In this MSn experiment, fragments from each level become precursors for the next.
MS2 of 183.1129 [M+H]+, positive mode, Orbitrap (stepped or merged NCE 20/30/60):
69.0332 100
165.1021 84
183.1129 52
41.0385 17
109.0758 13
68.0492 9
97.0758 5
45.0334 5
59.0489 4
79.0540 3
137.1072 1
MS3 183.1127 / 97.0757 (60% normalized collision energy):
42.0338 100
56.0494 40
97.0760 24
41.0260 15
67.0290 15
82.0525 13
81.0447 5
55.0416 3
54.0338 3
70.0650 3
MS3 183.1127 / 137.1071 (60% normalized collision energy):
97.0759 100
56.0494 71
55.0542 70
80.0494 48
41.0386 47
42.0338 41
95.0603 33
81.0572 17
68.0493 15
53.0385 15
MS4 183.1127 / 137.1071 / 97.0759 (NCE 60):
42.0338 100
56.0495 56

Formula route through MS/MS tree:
C9H15N2O2+, minus C4H6O2 gives C5H9N2+
C9H15N2O2+, minus CH2O2 gives C8H13N2+, minus C3H4 gives C5H9N2+
1. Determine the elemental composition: C9H14N2O2
2. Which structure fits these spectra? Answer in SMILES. Cc1cc(C)n(CC(C)C(=O)O)n1
